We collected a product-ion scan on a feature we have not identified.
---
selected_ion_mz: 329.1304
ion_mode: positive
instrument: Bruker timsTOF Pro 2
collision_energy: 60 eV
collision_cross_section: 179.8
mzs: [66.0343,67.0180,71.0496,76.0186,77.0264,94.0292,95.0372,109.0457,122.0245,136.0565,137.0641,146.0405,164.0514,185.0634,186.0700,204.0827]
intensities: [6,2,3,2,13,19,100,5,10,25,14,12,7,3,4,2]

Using [M+H]+, the arithmetic 329.1304 - 1.0073 gives 328.1231 Da for M.
Accurate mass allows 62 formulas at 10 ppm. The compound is C18H17FN2O3 (+2.4 ppm, 11 rings plus double bonds).
So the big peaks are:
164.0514 C9H7FNO+, loss of C9H11NO2
146.0405 C9H5FN+, loss of C9H13NO3
137.0641 C8H8FN+, loss of C10H10NO3
136.0565 C8H7FN+, loss of C10H11NO3
94.0292 C5H4NO+, loss of C13H14FNO2
77.0264 C5H3N+, loss of C13H15FNO3
66.0343 C4H4N+, loss of C14H14FNO3
Name: 4-fluoro-1-[2-(oxolan-3-yloxy)pyridine-4-carbonyl]-2,3-dihydro-1H-indole; Formula: C18H17FN2O3; SMILES: O=C(c1ccnc(OC2CCOC2)c1)N1CCc2c(F)cccc21
